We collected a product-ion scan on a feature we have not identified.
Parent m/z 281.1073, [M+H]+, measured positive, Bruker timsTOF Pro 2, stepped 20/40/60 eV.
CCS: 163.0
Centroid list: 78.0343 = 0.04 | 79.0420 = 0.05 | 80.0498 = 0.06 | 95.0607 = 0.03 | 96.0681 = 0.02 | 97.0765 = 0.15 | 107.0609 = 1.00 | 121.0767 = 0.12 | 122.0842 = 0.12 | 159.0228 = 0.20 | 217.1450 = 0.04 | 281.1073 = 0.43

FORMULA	C12H16N4O2S
SMILES	CCN(c1cccnc1)S(=O)(=O)c1cn(C)c(C)n1
